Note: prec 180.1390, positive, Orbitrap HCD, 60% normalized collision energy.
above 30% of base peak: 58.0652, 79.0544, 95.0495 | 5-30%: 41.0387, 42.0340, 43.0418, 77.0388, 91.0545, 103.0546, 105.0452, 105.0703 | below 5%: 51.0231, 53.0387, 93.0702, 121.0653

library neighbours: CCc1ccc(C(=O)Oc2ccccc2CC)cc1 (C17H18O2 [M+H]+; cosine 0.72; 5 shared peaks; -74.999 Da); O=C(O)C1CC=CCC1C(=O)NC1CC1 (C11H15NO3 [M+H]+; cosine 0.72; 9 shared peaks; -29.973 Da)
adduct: [M+H]+
formula: C11H17NO
diagnostic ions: 77.0388 = phenyl
class: Phenol ethers
smiles: Cc1cccc(C)c1OCC(C)N
name: Mexiletine
